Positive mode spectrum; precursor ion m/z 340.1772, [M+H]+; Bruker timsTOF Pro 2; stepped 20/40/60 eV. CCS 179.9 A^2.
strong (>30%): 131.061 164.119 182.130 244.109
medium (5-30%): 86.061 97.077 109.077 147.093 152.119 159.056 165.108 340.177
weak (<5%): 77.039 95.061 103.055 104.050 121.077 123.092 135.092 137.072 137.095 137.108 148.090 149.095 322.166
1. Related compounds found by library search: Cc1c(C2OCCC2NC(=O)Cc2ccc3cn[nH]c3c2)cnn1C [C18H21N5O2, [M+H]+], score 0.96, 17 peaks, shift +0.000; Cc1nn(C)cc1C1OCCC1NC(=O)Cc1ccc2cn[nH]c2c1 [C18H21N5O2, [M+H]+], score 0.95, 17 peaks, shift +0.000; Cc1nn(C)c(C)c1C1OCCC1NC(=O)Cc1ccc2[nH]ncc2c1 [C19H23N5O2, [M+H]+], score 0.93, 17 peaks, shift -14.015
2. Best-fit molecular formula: C18H21N5O2
3. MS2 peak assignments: 244.109 C13H14N3O2+, 182.130 C9H16N3O+, 131.061 C8H7N2+
4. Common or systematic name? N-[(2R,3S)-2-(1,5-dimethyl-1H-pyrazol-4-yl)oxolan-3-yl]-2-(1H-indazol-5-yl)acetamide
5. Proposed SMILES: c1c(CC(=O)NC2CCOC2c2cnn(C)c2C)ccc2[nH]ncc12
